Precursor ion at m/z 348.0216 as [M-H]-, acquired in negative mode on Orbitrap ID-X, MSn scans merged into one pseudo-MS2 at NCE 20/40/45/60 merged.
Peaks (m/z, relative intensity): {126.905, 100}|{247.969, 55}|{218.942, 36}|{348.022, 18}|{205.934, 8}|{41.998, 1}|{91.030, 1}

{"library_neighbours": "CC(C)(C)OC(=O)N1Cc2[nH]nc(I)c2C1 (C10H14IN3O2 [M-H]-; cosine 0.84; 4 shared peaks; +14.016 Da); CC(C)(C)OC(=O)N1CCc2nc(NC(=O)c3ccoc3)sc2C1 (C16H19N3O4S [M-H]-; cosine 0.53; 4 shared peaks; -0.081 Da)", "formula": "C11H16IN3O2", "precursor_ion": "C11H15IN3O2-", "fragments": "247.969 C6H7IN3-, 218.942 C5H4IN2-, 205.934 C4H3IN2-, 126.905 I-", "neutral_losses": "C5H8O2 (a Boc group, as isobutene + CO2) to 247.969", "rdbe": "5", "smiles": "CC(C)(C)OC(=O)N1CCc2nc(I)[nH]c2C1"}
